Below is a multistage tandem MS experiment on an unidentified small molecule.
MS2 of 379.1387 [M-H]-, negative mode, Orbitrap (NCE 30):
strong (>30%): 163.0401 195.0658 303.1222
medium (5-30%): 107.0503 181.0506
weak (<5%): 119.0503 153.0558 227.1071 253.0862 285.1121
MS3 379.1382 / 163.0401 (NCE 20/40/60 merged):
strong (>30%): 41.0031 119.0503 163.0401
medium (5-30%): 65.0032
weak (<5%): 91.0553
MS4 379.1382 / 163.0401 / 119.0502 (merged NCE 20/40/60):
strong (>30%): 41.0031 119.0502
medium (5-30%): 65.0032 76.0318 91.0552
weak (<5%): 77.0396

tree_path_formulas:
C19H23O8-, minus C10H16O5 gives C9H7O3-, minus CO2 gives C8H7O-
Elemental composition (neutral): C19H24O8. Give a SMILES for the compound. COC(=O)c1c(C)cc(OC2=C(C)C(=O)C(O)C(C)(OC)C2O)c(C)c1O.
